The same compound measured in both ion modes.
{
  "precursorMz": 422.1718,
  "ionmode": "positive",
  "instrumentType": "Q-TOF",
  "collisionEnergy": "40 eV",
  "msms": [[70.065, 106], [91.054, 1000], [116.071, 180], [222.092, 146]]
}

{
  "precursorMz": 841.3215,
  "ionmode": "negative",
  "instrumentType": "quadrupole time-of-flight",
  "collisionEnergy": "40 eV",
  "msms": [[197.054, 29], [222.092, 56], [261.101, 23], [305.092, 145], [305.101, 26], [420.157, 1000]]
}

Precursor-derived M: 421.1645 from 422.1718 as [M+H]+, 421.1644 from 841.3215 as [2M-H]-.
Proposed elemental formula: C23H23N3O5. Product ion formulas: from the [M+H]+ precursor, 222.092 C15H12NO+, 116.071 C5H10NO2+, 91.054 C7H7+, 70.065 C4H8N+. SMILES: O=C(O)C1CCCN1C(=O)CNC(=O)C1c2ccccc2C(=O)N1Cc1ccccc1. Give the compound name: 1-{2-[(2-benzyl-3-oxo-2,3-dihydro-1H-isoindol-1-yl)formamido]acetyl}pyrrolidine-2-carboxylic acid.
